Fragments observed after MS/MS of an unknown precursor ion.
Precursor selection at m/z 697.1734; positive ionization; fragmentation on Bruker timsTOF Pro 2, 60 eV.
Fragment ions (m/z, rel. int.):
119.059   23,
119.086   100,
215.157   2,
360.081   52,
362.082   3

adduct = [2M+Na]+
formula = C15H19N3O2S2
smiles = Cc1cc(C)cc(CS(=O)(=O)c2nnc(N3CCCC3)s2)c1
